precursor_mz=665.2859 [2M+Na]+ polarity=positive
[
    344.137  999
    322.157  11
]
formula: C19H19N3O2
fragments: 344.137 C19H19N3NaO2+
rdbe: 12
instrument: Bruker timsTOF Pro 2
collision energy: 40 eV
ccs: 261.4
